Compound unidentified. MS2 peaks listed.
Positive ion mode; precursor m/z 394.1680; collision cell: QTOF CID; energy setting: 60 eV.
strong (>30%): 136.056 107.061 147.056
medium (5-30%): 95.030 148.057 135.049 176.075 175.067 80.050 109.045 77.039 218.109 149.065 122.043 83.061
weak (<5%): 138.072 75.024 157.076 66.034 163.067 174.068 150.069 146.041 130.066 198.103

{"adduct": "[M+H]+", "formula": "C21H20FN5O2", "smiles": "c1cccc(-n2ncc(NC(C)c3nc(-c4ccc(OC)cc4)no3)c2C)c1F"}
